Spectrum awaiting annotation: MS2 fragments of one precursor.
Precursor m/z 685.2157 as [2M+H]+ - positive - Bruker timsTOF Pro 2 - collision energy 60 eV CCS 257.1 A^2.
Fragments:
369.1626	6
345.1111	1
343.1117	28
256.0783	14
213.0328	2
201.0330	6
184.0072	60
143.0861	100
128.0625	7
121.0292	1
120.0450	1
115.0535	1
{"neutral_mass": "342.1038", "fragments": "201.0330 C7H9N2O3S+; 184.0072 C7H6NO3S+; 143.0861 C11H11+; 128.0625 C10H8+", "formula": "C18H18N2O3S", "groups": "amide; sulfonamide; benzene ring; piperidine", "smiles": "NS(=O)(=O)c1ccc(C(=O)N2CC3CCC2c2ccccc23)cc1", "name": "4-[(1S,8S)-9-azatricyclo[6.2.2.0,2,7]dodeca-2,4,6-triene-9-carbonyl]benzene-1-sulfonamide"}
